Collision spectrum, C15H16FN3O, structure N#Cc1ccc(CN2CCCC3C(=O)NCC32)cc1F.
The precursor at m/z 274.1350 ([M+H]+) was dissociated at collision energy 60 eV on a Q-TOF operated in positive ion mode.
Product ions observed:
68.050 3 C4H6N+
77.038 2 C6H5+
79.054 2 C6H7+
80.050 3 C5H6N+
81.014 5
81.045 2 C4H5N2+
82.029 4 C4H4NO+
82.065 4 C5H8N+
83.073 2 C5H9N+
96.045 3 C5H6NO+
96.081 2 C6H10N+
107.030 100 C7H4F+
108.027 27
110.060 11 C6H8NO+
114.034 5
123.092 10 C7H11N2+
134.041 89 C8H5FN+
CCS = 167.8
